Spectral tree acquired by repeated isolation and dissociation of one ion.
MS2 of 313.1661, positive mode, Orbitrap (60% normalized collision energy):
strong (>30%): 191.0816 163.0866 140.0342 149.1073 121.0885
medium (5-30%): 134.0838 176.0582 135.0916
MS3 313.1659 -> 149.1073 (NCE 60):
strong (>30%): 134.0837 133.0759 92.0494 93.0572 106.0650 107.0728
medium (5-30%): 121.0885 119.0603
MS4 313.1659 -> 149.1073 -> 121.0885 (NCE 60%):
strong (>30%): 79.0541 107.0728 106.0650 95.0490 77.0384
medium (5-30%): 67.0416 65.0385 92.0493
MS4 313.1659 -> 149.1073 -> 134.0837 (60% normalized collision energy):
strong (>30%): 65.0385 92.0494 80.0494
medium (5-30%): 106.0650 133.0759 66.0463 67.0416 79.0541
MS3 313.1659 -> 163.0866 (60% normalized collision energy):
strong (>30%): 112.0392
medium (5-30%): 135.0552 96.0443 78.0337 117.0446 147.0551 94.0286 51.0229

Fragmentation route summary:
C17H21N4O2+ -(C8H8N2O2)-> C9H13N2+ -(CH2N)-> C8H11N+
C17H21N4O2+ -(C8H8N2O2)-> C9H13N2+ -(CH3)-> C8H10N2+
C17H21N4O2+ -(C8H10N2O)-> C9H11N2O+
1. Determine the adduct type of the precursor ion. [M+H]+
2. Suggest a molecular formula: C17H20N4O2
3. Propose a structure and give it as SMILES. CCc1cc(N2CCN(c3ccc(C(=O)O)cn3)CC2)ccn1
